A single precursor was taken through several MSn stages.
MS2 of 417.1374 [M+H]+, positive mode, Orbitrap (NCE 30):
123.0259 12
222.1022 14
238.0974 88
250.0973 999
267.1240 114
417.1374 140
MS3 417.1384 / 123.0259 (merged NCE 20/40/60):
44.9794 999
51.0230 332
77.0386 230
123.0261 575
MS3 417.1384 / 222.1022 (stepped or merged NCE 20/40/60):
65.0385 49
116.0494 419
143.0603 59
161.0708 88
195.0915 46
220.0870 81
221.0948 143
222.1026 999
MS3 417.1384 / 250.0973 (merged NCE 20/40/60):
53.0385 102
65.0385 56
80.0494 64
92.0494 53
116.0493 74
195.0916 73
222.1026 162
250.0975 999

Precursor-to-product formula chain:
C23H21N4O2S+, minus C16H14N4O2 gives C7H7S+
C23H21N4O2S+, minus C9H9NO2S gives C14H12N3+
C23H21N4O2S+, minus C8H9NOS gives C15H12N3O+
Formula: C23H20N4O2S
Smiles: O=C(CSc1ccccc1)N1CCc2nc3cc(-c4ccccc4)[nH]n3c(=O)c2C1
